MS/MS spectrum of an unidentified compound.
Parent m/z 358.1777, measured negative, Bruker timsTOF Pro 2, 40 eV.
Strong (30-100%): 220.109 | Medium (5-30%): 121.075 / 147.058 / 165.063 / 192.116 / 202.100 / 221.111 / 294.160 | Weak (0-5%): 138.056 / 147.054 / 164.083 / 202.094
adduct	[M+HCOO]-
formula	C18H23N3O2
smiles	CC(NC(=O)C1CCn2ccnc2C1)C(O)Cc1ccccc1
